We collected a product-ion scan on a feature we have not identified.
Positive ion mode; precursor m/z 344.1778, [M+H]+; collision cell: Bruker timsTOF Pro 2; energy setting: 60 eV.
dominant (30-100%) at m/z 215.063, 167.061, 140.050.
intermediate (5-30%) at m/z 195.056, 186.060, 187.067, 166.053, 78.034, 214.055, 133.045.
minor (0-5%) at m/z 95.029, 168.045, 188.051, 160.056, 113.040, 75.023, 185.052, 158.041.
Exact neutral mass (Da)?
343.1696
Proposed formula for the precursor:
C19H23FN3O2+
Q: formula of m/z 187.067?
C11H8FN2+
Loss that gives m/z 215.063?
C7H15NO
Assigned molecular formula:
C19H22FN3O2
Proposed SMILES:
Fc1ccccc1Nc1ncccc1C(=O)N1CC(C)OC(C)(C)C1
